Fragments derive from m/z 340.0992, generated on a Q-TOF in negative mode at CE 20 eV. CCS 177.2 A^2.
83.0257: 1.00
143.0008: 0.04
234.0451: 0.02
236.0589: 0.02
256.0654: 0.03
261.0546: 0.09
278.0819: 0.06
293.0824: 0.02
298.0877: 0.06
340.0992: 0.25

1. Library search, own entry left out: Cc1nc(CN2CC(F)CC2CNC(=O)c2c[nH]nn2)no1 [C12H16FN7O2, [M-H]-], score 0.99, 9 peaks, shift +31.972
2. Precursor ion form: [M-H]-
3. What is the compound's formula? C14H17ClFN5O2
4. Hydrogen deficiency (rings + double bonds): 8
5. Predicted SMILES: Cc1nc(CN2CC(F)CC2CNC(=O)c2cc(Cl)c[nH]2)no1
